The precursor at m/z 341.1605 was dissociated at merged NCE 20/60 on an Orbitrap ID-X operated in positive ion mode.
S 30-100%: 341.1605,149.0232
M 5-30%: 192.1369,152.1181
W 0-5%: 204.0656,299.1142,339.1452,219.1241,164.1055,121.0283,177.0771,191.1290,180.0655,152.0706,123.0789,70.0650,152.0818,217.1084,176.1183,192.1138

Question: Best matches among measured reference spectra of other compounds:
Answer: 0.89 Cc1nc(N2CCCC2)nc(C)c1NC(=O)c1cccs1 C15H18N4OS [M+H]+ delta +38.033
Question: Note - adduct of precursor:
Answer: [M+H]+
Question: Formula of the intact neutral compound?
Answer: C18H20N4O3
Question: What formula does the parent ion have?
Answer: C18H21N4O3+
Question: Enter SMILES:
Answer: Cc1nc(N2CCCC2)nc(C)c1NC(=O)c1ccc2c(c1)OCO2
